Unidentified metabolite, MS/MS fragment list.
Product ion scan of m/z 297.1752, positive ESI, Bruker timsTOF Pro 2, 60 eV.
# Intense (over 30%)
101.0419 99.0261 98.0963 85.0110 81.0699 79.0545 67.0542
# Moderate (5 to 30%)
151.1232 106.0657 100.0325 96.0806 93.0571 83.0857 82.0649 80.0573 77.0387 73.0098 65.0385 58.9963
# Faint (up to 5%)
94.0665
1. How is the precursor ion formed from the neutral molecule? [M+H]+
2. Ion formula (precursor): C14H25N4OS+
3. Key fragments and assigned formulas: 101.0419 C5H9S+, 85.0110 C4H5S+, 81.0699 C6H9+, 79.0545 C6H7+, 67.0542 C5H7+
4. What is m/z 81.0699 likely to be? C6H9+
5. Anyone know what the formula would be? C14H24N4OS
6. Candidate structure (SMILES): OCc1cn(C2CCCCC2NC2CCSCC2)nn1
